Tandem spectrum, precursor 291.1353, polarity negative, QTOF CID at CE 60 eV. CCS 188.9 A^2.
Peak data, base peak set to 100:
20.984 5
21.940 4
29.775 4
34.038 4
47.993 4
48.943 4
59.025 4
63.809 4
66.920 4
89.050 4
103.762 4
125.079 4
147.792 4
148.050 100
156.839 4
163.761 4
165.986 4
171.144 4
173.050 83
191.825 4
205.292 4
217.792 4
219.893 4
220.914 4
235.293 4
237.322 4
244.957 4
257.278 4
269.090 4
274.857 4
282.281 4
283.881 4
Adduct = [M-H]-
Neutral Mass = 292.1423
Formula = C15H20N2O4
Precursor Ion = C15H19N2O4-
Fragments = 173.050 C10H7NO2-; 89.050 C3H7NO2-
Smiles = COc1cc(C(=O)N2CCCC(O)(C(N)=O)C2)ccc1C
